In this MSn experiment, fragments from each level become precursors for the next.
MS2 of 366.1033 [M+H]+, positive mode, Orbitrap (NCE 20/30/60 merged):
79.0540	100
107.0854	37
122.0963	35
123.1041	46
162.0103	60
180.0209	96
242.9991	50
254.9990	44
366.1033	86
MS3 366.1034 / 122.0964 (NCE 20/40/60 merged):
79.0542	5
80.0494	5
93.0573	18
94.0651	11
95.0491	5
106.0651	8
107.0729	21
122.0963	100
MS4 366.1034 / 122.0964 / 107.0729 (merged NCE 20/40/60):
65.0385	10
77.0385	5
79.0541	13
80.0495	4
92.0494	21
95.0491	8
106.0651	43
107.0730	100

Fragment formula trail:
C17H21ClN3O2S+, minus C9H9ClN2O2S gives C8H12N+, minus CH3 gives C7H9N+
Composition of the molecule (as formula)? C17H20ClN3O2S
Can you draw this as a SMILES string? NCC1CN(S(=O)(=O)c2cccc3c(Cl)ccnc23)C2(CCC2)C1
